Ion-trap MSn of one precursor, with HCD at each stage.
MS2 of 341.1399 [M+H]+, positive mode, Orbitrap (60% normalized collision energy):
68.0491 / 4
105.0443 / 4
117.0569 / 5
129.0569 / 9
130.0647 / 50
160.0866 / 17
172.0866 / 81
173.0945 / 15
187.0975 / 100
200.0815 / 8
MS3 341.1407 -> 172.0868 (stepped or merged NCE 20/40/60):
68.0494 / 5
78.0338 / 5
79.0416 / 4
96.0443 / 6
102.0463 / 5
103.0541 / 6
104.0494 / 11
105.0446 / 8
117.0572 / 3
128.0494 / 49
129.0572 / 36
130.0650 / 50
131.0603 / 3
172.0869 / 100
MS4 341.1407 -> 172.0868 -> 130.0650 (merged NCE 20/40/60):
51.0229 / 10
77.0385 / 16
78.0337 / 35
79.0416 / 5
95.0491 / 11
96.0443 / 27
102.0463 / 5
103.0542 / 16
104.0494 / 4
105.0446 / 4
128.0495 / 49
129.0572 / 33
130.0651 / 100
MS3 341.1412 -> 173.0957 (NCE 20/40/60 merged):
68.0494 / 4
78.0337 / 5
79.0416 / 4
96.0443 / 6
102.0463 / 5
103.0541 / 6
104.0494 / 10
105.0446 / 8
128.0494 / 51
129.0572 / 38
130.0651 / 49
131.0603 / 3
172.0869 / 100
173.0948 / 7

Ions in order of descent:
C18H18FN4O2+ -(C8H8FNO2)-> C10H10N3+ -(CH2N2)-> C9H8N+
1. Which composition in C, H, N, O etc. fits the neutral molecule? C18H17FN4O2
2. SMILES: Cn1nc(-c2ccccn2)cc1CNC(=O)COc1ccccc1F
